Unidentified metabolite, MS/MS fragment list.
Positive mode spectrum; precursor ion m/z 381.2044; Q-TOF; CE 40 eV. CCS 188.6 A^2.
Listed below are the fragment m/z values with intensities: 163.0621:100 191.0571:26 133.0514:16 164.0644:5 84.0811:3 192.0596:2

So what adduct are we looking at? [M+H]+
Formula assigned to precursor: C20H25N6O2+
Top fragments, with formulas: 191.0571 C8H7N4O2+; 163.0621 C7H7N4O+; 133.0514 C6H5N4+
Fragment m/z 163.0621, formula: C7H7N4O+
Neutral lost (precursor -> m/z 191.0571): C12H18N2
Suggest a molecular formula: C20H24N6O2
Q: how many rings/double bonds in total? 12
What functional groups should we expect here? amide, aniline nitrogen, benzene ring, piperidine, pyrazole, pyrimidine
Annotated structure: Cc1cccc(NC2CCN(C(=O)Cn3cnc4c(cnn4C)c3=O)CC2)c1
